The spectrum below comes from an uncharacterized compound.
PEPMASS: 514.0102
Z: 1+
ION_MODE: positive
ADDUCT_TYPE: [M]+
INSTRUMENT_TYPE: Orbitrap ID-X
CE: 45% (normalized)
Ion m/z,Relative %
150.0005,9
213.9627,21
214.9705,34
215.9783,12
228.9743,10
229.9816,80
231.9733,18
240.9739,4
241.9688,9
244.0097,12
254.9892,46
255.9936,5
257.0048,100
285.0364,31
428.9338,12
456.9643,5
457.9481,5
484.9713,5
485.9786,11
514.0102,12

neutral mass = 514.0109
neutral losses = C2H4 (ethylene) to 485.9786
formula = C18H18N4O6S4
rdbe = 12
groups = sulfonic acid, benzene ring, thiazole
smiles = CCn1c(=NN=c2sc3cc(S(=O)(=O)O)ccc3n2CC)sc2cc(S(=O)(=O)O)ccc21
name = ABTS
